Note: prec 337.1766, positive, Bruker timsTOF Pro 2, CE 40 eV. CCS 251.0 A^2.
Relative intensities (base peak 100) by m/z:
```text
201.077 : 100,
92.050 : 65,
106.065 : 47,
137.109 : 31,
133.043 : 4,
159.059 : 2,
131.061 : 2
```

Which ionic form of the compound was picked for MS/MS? [M+H]+
Neutral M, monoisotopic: 336.1699
Which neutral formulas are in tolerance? C18H20N6O (-1.6 ppm), C13H20F4N6 (+2.3 ppm), C10H21FN8O4 (+7.0 ppm); 40 CHNOPSFCl formulas within 10 ppm
Formula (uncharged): C18H20N6O
Which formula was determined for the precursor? C18H21N6O+
Top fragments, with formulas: 201.077 C10H9N4O+; 106.065 C7H8N+; 92.050 C6H6N+
Which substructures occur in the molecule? urea; pyridine; pyrazole
Please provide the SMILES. CC(c1ccccn1)N(C)C(=O)Nc1ccn(Cc2ccccn2)n1
